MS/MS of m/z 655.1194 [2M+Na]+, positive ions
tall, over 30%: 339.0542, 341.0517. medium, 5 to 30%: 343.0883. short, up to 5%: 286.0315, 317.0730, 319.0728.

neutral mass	316.0648
formula	C13H17ClN2O3S
smiles	CNS(=O)(=O)CC(=O)N1CCCC1c1ccccc1Cl
name	2-[2-(2-chlorophenyl)pyrrolidin-1-yl]-N-methyl-2-oxoethane-1-sulfonamide
instrument	Bruker timsTOF Pro 2
collision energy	stepped 20/40/60 eV
ccs	239.9
